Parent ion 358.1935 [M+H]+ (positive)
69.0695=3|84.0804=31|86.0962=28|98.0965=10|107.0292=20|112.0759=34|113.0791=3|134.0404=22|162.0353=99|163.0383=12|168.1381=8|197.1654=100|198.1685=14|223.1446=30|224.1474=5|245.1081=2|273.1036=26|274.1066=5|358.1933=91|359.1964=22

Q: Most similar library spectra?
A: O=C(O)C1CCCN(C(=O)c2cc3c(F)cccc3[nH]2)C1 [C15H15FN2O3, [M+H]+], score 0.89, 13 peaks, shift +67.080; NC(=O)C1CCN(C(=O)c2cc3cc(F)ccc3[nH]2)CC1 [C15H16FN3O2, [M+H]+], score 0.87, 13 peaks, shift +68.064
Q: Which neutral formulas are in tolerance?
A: C20H24FN3O2 (+2.7 ppm), C15H22F3N7 (-7.4 ppm), C14H29F2N3O3S (-9.9 ppm); 46 CHNOPSFCl formulas within 10 ppm
Q: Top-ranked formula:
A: C20H24FN3O2
Q: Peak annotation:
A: 273.1036 C15H14FN2O2+; 223.1446 C12H19N2O2+; 197.1654 C11H21N2O+; 162.0353 C9H5FNO+; 134.0404 C8H5FN+; 112.0759 C6H10NO+; 86.0962 C5H12N+; 84.0804 C5H10N+
Q: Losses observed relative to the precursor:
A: C5H11N (piperidine) to 273.1036
Q: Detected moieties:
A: amide, benzene ring, indole, piperidine, aryl fluoride
Q: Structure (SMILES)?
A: c12cc(F)ccc1[nH]c(C(=O)N1CCC(C(=O)N3CCCCC3)CC1)c2
Q: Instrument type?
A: Bruker timsTOF Pro 2
Q: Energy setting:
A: 20/40/60 eV combined
Q: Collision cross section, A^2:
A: 188.7
